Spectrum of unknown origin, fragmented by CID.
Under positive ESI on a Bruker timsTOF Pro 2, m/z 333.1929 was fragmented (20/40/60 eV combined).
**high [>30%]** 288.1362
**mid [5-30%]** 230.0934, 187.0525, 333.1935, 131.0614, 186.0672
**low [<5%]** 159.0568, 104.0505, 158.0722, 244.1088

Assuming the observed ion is [M+H]+, M is 333.1929 - 1.0073 = 332.1856 Da.
Q: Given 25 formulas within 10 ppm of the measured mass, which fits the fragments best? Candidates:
C10H24N10OS +0.3 ppm, 84%
C17H24N4O3 +2.4 ppm, 100%
C12H25ClN8O +4.9 ppm, 84%
The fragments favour C17H24N4O3 (+2.4 ppm; RDBE 8).
Major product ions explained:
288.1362 C15H18N3O3+, loss of dimethylamine or ethylamine (C2H7N)
230.0934 C12H12N3O2+, loss of C5H13NO
186.0672 C10H8N3O+, loss of C7H17NO2
159.0568 C9H7N2O+, loss of C8H18N2O2
131.0614 C8H7N2+, loss of C9H18N2O3
For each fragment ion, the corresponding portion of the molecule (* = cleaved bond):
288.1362 *CCN(CCOC)C(=O)c1coc(-c2ccnc(C)c2)n1
159.0568 *c1coc(-c2ccnc(C)c2)n1
Result: N-[2-(dimethylamino)ethyl]-N-(2-methoxyethyl)-2-(2-methylpyridin-4-yl)-1,3-oxazole-4-carboxamide | C17H24N4O3 | COCCN(CCN(C)C)C(=O)c1coc(-c2ccnc(C)c2)n1
